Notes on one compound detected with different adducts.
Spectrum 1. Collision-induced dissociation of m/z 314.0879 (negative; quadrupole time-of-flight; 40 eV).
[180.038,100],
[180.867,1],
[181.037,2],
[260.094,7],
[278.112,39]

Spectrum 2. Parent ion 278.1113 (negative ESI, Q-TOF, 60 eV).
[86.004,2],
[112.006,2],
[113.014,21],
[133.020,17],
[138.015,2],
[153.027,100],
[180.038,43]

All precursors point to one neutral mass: 279.1185 from 314.0879 as [M+Cl]-; 279.1186 from 278.1113 as [M-H]-.
What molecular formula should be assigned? C14H15F2N3O
Dominant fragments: from the [M-H]- precursor, 180.038 C8H4F2N3-
Report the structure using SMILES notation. OC1CCCC1CNc1cnc2cc(F)c(F)cc2n1
